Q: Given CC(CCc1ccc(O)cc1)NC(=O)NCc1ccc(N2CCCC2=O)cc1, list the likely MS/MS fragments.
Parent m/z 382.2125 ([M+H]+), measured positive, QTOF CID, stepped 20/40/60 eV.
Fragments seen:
strong (>30%): 162.0922 [C10H12NO+] 174.0922 [C11H12NO+]
medium (5-30%): 106.0659 [C7H8N+] 107.0499 [C7H7O+] 131.0863 [C10H11+] 166.1235 [C10H16NO+] 382.2134 [C22H28N3O3+]
weak (<5%): 69.0337 [C4H5O+] 119.0738 [C8H9N+] 146.0968 [C10H12N+]
Collision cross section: 190.4
